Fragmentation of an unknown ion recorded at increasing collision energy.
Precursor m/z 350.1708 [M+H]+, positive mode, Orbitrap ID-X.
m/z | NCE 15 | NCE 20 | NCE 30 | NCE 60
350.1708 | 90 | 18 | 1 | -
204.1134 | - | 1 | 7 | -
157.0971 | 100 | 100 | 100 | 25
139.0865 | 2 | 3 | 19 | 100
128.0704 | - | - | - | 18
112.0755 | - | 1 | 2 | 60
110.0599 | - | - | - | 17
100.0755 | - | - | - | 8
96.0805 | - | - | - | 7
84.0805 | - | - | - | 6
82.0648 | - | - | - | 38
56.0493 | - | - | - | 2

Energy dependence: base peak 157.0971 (C7H13N2O2+) at low CE -> 139.0865 (C7H11N2O+) at high CE.
fragments: 157.0971 C7H13N2O2+, 139.0865 C7H11N2O+, 128.0704 C6H10NO2+, 112.0755 C6H10NO+, 110.0599 C6H8NO+, 82.0648 C5H8N+
formula: C17H23N3O5
smiles: COC(=O)c1ccccc1N(C)C(=O)CN1CCCC(O)(C(N)=O)C1
